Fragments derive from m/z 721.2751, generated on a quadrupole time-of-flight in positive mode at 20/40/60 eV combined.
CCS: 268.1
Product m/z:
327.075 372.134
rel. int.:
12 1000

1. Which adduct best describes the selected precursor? [2M+Na]+
2. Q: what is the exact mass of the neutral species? 349.1426
3. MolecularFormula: C20H19N3O3
4. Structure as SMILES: c1cccc2c(OC)nc(C(=O)Nc3ccccc3C(=O)N(C)C)cc12
5. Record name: N-[2-(dimethylcarbamoyl)phenyl]-1-methoxyisoquinoline-3-carboxamide
